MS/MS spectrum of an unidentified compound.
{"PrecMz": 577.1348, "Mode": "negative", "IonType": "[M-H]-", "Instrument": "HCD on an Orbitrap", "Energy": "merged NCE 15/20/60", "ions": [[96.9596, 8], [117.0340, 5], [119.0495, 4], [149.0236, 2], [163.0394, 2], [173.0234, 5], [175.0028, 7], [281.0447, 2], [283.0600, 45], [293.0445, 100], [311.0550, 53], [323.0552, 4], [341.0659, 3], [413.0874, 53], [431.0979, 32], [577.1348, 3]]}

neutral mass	578.1424
precursor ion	C30H25O12-
fragments	431.0979 C21H19O10-; 413.0874 C21H17O9-; 311.0550 C17H11O6-; 293.0445 C17H9O5-; 283.0600 C16H11O5-; 175.0028 C9H3O4-; 173.0234 C10H5O3-; 117.0340 C8H5O-
neutral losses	C9H6O2 (a coumaroyl unit) to 431.0979
formula	C30H26O12
rdbe	18
class	Flavonoids
np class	Shikimates and Phenylpropanoids / Flavonoids
groups	ester, phenol, alcohol, benzene ring
smiles	C(=Cc1ccc(O)cc1)C(=O)OC1C(c2c(O)cc(O)c3c(=O)cc(-c4ccc(O)cc4)oc23)OC(CO)C(O)C1O
name	Vitexin 2''-O-p-coumarate
